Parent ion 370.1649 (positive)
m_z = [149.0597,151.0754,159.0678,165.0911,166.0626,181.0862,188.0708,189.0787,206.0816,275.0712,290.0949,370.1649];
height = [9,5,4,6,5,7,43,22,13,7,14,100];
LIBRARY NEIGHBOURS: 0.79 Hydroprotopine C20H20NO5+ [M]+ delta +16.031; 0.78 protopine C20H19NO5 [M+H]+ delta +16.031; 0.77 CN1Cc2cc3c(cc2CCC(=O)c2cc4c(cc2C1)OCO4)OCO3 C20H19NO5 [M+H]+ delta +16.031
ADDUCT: [M+H]+
NEUTRAL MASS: 369.1576
FORMULA: C21H23NO5
RDBE: 11
CLASS: Alkaloids and derivatives > Protopine alkaloids
GROUPS: ketone, methoxy, tertiary amine, benzene ring
NAME: Allocryptopine
SMILES: COc1ccc2c(c1OC)CN(C)CCc1cc3c(cc1C(=O)C2)OCO3
MAIN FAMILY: Papaveraceae
INSTRUMENT: Orbitrap ID-X
COLLISION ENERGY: merged NCE 20/45/60
